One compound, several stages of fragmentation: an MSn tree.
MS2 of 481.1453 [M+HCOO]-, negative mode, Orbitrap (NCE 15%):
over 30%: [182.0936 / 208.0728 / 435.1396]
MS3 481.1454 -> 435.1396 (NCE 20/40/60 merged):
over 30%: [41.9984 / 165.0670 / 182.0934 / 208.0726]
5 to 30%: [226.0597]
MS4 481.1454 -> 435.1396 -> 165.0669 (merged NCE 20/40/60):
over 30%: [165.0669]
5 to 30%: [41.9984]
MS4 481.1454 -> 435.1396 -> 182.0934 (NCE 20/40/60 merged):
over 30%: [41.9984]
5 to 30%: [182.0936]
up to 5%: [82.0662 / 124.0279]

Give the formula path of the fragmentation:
C20H20F3N6O5- -(CH2O2)-> C19H18F3N6O3- -(C11H9F3N4O)-> C8H9N2O2-
C20H20F3N6O5- -(CH2O2)-> C19H18F3N6O3- -(C11H6F3N3O)-> C8H12N3O2-
FORMULA: C19H19F3N6O3
SMILES: O=C(NCC1CCCC12NC(=O)NC2=O)Nc1ccn(-c2cccc(C(F)(F)F)c2)n1
